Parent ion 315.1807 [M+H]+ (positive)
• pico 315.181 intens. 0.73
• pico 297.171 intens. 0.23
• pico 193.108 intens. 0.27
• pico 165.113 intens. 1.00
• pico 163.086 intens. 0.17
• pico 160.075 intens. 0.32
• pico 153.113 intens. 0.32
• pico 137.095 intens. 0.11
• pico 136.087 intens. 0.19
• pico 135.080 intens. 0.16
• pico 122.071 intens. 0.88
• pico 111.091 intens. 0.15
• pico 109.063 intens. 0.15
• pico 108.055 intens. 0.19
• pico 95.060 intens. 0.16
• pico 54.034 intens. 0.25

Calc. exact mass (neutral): 314.1743. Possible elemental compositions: C10H19FN10O (+2.2 ppm), C17H22N4O2 (-2.7 ppm), C10H22N10S (-4.9 ppm); 16 CHNOPSFCl formulas within 5 ppm. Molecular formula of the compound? C17H22N4O2. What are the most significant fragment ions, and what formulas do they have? 165.113 C8H13N4+, 153.113 C7H13N4+, 122.071 C6H8N3+. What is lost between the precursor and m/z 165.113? C9H10O2. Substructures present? amide, benzene ring, pyrazole. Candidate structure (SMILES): CCn1ncc(C=NNC(=O)COc2cc(C)cc(C)c2)c1C. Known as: 2-(3,5-dimethylphenoxy)-N'-[(E)-(1-ethyl-5-methyl-1H-pyrazol-4-yl)methylidene]acetohydrazide. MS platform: Orbitrap ID-X, MSn scans merged into one pseudo-MS2. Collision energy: NCE 20/30/40/60 merged.
